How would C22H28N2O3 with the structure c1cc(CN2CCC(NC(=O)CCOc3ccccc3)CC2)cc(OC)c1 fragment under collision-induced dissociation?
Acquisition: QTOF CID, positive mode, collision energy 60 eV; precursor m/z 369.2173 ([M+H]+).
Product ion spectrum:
65.0389:3[C5H5+] 77.0389:16[C6H5+] 78.0462:8[C6H6+] 82.0656:2[C5H8N+] 91.0546:50[C7H7+] 106.0414:6[C7H6O+] 121.0653:100[C8H9O+]
